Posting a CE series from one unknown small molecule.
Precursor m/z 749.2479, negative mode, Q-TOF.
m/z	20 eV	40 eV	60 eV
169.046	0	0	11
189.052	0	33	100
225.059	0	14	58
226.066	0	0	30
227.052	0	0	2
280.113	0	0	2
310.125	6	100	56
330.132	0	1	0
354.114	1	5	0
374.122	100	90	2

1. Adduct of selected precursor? [2M-H]-
2. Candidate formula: C20H19F2NO4
3. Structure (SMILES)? O=C(O)CN(C(=O)c1ccc(-c2ccc(F)cc2)cc1F)C1CCOCC1
4. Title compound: 2-(1-{3,4'-difluoro-[1,1'-biphenyl]-4-yl}-N-(oxan-4-yl)formamido)acetic acid
